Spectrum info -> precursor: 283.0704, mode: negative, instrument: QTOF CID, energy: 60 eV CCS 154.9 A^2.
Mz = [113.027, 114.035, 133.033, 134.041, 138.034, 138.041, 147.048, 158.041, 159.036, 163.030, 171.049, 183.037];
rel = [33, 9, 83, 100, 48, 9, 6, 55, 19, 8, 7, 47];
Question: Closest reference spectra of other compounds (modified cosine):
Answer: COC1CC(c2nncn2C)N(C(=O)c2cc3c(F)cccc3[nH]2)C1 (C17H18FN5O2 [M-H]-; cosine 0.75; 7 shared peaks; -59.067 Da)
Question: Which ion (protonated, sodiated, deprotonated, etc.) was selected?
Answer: [M-H]-
Question: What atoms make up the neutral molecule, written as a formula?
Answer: C13H11F3N2O2
Question: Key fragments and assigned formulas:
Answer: 134.041 C8H5FN-; 133.033 C8H4FN-; 113.027 C8H3N-
Question: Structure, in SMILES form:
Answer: O=C(c1cc2cc(F)ccc2[nH]1)N1CC(O)(C(F)F)C1
Question: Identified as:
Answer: 3-(difluoromethyl)-1-(5-fluoro-1H-indole-2-carbonyl)azetidin-3-ol
